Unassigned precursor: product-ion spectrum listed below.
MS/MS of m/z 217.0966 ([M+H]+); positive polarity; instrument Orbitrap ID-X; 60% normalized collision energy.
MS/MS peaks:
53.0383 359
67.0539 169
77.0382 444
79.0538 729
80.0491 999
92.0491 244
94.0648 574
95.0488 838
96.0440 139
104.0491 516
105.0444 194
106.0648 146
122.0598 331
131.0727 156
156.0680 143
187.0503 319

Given [M+H]+, one obtains M = 217.0966 - 1.0073 = 216.0893 Da.
Got 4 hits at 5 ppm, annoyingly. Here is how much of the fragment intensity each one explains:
C9H16ClF3 +0.3 ppm, 0%
C7H13ClN6 +1.4 ppm, 63%
C12H12N2O2 -2.6 ppm, 100%
C7H12F4N2O +3.5 ppm, 0%
m/z 156.0680 is explained by C12H12N2O2 as C10H8N2+; no subformula of C7H13ClN6 matches it.
Assigned: C12H12N2O2; ppm error -2.6; rings + double bonds 8.
Given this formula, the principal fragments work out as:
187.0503 C10H7N2O2+, loss of C2H6
156.0680 C10H8N2+, loss of C2H5O2
Annotated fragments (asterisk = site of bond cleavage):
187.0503 *C(*)c1ncc2ccc(C(=O)O)c(C)n12
156.0680 *c1ccc2cnc(C3CC3)n2c1*
Top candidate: 3-cyclopropyl-5-methylimidazo[1,5-a]pyridine-6-carboxylic acid, C12H12N2O2, SMILES Cc1c(C(=O)O)ccc2cnc(C3CC3)n12
